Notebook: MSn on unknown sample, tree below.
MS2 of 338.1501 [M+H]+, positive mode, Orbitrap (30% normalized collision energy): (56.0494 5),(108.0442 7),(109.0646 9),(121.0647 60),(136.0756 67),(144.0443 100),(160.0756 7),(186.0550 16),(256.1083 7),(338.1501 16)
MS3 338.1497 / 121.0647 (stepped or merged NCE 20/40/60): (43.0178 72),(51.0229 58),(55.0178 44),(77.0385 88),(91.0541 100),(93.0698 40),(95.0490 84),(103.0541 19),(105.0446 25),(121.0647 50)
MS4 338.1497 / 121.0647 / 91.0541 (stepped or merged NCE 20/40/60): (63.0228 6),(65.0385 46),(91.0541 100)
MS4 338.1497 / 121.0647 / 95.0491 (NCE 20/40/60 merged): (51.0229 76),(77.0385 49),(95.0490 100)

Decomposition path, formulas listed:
C19H20N3O3+, minus C11H11N3O2 gives C8H9O+, minus CH2O gives C7H7+
C19H20N3O3+, minus C11H11N3O2 gives C8H9O+, minus C2H2 gives C6H7O+
1. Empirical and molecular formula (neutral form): C19H19N3O3
2. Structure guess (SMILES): c1cc(C(CC)=NNC(=O)c2c(-c3ccccc3)noc2C)oc1C
